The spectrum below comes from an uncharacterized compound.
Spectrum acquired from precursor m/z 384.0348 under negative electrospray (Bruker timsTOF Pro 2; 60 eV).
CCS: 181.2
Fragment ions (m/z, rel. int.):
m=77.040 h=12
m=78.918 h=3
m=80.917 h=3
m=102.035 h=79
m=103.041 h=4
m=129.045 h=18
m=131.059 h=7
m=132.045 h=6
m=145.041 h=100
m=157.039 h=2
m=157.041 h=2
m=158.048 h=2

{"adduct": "[M-H]-", "neutral_mass": "385.0426", "precursor_ion": "C18H15BrN3O2-", "fragments": "145.041 C8H5N2O-, 131.059 C8H7N2-, 129.045 C8H5N2-, 78.918 Br-, 77.040 C6H5-", "diagnostic_ions": "78.918 = bromide", "formula": "C18H16BrN3O2", "rdbe": "12", "groups": "amide, benzene ring, aryl bromide", "smiles": "CC(NC(=O)Cn1ncc(=O)c2ccccc21)c1ccc(Br)cc1"}
